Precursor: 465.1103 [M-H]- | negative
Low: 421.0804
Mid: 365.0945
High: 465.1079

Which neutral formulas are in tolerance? C16H29ClF2N2O5S2 (+0.3 ppm), C22H21F3N2O4S (+0.4 ppm), C9H24Cl2F4N10OS (+1.6 ppm), C19H29Cl2FN4S2 (-4.1 ppm), C16H18N8O9 (-4.5 ppm); 192 CHNOPSFCl formulas within 5 ppm. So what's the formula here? C22H21F3N2O4S. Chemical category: Benzene and substituted derivatives / Anilides. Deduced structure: Cc1c(C(=O)Nc2ccc(S(C)(=O)=O)cc2)cn(CCO)c1-c1ccccc1C(F)(F)F. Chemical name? Esaxerenone. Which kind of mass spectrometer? Orbitrap ID-X. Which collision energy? NCE 20%.
